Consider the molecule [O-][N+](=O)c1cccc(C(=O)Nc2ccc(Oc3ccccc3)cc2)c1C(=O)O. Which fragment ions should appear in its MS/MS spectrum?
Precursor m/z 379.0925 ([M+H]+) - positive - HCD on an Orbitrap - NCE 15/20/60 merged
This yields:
93.057 (7, C6H7N+), 104.025 (7, C7H4O+), 108.044 (32, C6H6NO+), 150.018 (2, C7H4NO3+), 156.081 (3, C11H10N+), 157.088 (3, C11H11N+), 185.083 (100, C12H11NO+), 186.091 (16, C12H12NO+), 194.008 (8, C8H4NO5+)
